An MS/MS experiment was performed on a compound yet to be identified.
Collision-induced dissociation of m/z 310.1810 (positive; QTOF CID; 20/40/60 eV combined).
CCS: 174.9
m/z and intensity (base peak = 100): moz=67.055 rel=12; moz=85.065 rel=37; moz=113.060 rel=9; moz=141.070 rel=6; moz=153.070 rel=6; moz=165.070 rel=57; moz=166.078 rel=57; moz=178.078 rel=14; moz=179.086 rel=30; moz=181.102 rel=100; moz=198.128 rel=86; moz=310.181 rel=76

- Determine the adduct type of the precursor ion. [M+H]+
- Provide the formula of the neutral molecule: C20H23NO2
- In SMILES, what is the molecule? c1ccccc1-c1cccc(CCNC(=O)C2CCOCC2)c1
